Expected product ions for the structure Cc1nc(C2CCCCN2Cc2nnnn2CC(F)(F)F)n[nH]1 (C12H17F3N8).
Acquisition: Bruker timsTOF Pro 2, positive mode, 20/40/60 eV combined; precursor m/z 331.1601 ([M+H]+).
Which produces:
Product m/z:
82.0652,84.0558,96.0810,122.0713,136.0873,137.0325,148.0878,150.1030,162.1029,179.1299,248.1126
Height:
2.6,2.5,3.6,2.3,14.1,3.1,3.0,13.6,2.2,100.0,3.4
CCS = 170.6
